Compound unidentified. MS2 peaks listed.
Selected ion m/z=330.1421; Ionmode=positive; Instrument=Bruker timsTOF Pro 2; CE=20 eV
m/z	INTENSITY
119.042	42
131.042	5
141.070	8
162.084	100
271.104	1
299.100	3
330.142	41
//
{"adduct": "[M+H]+", "formula": "C18H17F2N3O", "smiles": "CN(Cc1nccn1C(F)F)C(=O)Cc1ccc2ccccc2c1"}
